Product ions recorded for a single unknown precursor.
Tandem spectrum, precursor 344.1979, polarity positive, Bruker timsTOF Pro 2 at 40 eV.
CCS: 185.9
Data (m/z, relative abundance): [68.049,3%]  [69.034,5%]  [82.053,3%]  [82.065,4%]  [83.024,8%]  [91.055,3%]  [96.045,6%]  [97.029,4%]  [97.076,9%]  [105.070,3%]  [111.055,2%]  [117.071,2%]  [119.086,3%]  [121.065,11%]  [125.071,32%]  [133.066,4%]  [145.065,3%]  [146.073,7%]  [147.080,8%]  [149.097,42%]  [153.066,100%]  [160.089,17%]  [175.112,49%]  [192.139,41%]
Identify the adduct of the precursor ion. [M+H]+
Q: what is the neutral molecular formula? C19H25N3O3
What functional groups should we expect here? amide, methoxy, benzene ring
Identify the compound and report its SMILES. COc1ccc2c(c1)CC(C)N(C(=O)CCCc1nc(C)no1)C2C
